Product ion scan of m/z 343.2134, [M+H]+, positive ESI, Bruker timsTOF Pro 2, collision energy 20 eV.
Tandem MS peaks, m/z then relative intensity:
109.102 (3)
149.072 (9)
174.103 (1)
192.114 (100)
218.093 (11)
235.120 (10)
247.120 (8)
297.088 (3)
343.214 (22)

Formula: C19H26N4O2
Smiles: C1C=C(CCNC(=O)N2CCN(C(=O)c3ccccn3)CC2)CCC1
Name: N-[2-(cyclohex-1-en-1-yl)ethyl]-4-(pyridine-2-carbonyl)piperazine-1-carboxamide
